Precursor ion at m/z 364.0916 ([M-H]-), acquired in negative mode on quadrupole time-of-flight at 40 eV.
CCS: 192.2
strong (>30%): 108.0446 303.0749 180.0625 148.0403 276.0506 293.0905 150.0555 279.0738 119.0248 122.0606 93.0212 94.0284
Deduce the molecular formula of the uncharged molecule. C17H14F3N3O3
Which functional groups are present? amide; lactam; phenol; benzene ring; pyridine; piperazine; trifluoromethyl
Please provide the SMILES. O=C1NCCN(C(=O)c2ncccc2O)C1c1ccc(C(F)(F)F)cc1
